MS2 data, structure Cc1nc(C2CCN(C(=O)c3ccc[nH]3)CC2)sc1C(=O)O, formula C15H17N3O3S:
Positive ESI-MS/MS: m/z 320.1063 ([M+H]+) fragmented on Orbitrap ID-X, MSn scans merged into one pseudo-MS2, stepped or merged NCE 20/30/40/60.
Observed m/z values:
82.0651 150 C5H8N+
88.0215 28
94.0287 82 C5H4NO+
94.0651 51 C6H8N+
95.0729 49 C6H9N+
126.0372 21 C6H8NS+
137.0294 24 C7H7NS+
138.0372 32 C7H8NS+
140.0528 58 C7H10NS+
144.0114 58 C5H6NO2S+
166.0686 28 C9H12NS+
181.0193 32 C8H7NO2S+
182.0271 24 C8H8NO2S+
194.0270 30 C9H8NO2S+
195.0348 25 C9H9NO2S+
210.0584 238 C10H12NO2S+
225.0694 57 C10H13N2O2S+
227.0850 999 C10H15N2O2S+
253.0643 157 C11H13N2O3S+
